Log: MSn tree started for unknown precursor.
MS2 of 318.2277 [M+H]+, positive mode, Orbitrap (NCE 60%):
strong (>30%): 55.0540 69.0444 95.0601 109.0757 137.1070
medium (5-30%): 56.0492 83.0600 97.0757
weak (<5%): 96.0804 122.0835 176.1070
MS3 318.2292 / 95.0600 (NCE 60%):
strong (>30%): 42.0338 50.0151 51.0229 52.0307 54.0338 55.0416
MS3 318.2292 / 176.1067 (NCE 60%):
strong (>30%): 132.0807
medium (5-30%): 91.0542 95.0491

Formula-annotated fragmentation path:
C17H28N5O+, minus C12H21N3O gives C5H7N2+
Formula	C17H27N5O
Smiles	CC(C)c1cnn(C)c1CNC1CC(Cn2ccnc2)CC1O
